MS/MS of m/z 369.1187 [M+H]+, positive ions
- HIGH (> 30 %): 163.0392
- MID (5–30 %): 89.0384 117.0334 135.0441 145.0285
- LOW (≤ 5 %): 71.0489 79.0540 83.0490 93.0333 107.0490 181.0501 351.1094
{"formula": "C17H20O9", "fragments": "163.0392 C9H7O3+; 145.0285 C9H5O2+; 135.0441 C8H7O2+; 117.0334 C8H5O+; 89.0384 C7H5+", "diagnostic_ions": "163.0392 = caffeoyl acylium", "np_class": "Shikimates and Phenylpropanoids / Phenylpropanoids (C6-C3)", "groups": "ester, phenol, alcohol, methoxy, benzene ring", "smiles": "COC(=O)C1(O)CC(O)C(O)C(OC(=O)C=Cc2ccc(O)c(O)c2)C1", "name": "Methyl chlorogenate", "reported_from": "Sinoadina racemosa, Chimarrhis turbinata, Centaurea bracteata, among others", "instrument": "Orbitrap ID-X", "collision_energy": "merged NCE 15/20/60"}
